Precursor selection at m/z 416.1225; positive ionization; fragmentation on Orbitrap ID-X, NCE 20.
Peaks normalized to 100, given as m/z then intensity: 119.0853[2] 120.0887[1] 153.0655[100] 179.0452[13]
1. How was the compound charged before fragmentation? [M+H]+
2. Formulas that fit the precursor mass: C24H18FN3OS (-0.6 ppm), C21H16F3N3O3 (+2.0 ppm), C9H25ClF2N7O3PS (+4.4 ppm); 103 CHNOPSFCl formulas within 5 ppm
3. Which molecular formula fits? C21H16F3N3O3
4. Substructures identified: amide; imide; methoxy; urea; benzene ring; pyridine; trifluoromethyl
5. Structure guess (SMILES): COc1ccncc1C(=O)NC(=O)Nc1ccc(-c2ccccc2)c(C(F)(F)F)c1
6. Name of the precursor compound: S1P1 Agonist III
